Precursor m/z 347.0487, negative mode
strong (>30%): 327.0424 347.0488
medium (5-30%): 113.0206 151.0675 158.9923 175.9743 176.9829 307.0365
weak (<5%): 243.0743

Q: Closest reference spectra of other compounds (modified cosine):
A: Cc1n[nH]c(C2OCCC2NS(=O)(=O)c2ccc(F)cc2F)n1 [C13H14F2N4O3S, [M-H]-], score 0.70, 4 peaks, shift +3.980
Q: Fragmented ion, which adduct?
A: [M-H]-
Q: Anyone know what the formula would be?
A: C14H12F4N2O2S
Q: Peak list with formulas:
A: 327.0424 C14H10F3N2O2S-; 307.0365 C14H9F2N2O2S-; 176.9829 C6H3F2O2S-; 158.9923 C6H4FO2S-; 151.0675 C8H8FN2-
Q: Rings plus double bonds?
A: 8
Q: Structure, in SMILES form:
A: NC(CNS(=O)(=O)c1cccc(F)c1F)c1ccc(F)cc1F
Q: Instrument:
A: Bruker timsTOF Pro 2
Q: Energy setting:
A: 20 eV
Q: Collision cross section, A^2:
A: 170.2
